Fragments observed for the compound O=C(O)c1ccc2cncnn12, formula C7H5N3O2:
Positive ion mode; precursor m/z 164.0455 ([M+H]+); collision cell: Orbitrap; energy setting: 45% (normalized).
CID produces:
dominant (over 30%): 120.0553 [C6H6N3+] 93.0444 164.0451 [C7H6N3O2+] 118.0396 [C6H4N3+] 82.0284 66.0335 68.0491
intermediate (5 to 30%): 56.0492
